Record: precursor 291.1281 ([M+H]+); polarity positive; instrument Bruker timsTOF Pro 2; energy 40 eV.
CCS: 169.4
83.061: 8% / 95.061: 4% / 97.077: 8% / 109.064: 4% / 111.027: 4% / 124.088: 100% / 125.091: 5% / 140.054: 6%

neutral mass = 290.1201
formula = C14H18N4OS
groups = amide; thiophene; pyrazole
smiles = CC(Nc1cnn(C)c1)C(=O)N1CCc2sccc2C1
